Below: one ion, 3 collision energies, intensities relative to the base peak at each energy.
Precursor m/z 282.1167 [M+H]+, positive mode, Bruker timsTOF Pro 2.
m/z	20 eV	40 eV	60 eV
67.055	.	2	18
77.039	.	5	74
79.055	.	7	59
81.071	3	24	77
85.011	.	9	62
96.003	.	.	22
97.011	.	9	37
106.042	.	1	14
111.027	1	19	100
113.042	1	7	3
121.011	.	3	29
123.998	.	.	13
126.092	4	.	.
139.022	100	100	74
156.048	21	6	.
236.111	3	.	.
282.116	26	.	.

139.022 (C7H7OS+) is most intense at low collision energy but is overtaken by 111.027 (C6H7S+) at high collision energy.
{"formula": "C14H19NO3S", "smiles": "CCc1ccsc1C(=O)NC1CCC(C(=O)O)CC1"}
